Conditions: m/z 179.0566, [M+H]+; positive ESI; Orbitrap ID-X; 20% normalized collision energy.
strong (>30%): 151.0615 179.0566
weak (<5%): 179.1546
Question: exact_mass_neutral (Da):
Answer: 178.0491
Question: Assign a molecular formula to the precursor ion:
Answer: C7H7N4O2+
Question: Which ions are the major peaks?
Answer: 151.0615 C6H7N4O+
Question: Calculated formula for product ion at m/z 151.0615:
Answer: C6H7N4O+
Question: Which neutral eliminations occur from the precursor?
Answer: CO (carbon monoxide) to 151.0615
Question: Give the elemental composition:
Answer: C7H6N4O2
Question: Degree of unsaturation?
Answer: 7
Question: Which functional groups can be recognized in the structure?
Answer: carboxylic acid, pyrimidine
Question: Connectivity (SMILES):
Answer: O=C(O)Cc1nc2ncccn2n1
